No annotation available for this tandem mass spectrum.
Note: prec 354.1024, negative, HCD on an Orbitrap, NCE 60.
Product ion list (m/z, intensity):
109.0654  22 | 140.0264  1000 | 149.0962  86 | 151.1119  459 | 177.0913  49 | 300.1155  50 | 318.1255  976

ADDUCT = [M+Cl]-
FORMULA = C18H22ClNO2
SMILES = Cc1c(Cl)cccc1NC(=O)C12CCC(C)(C(=O)C1)C2(C)C
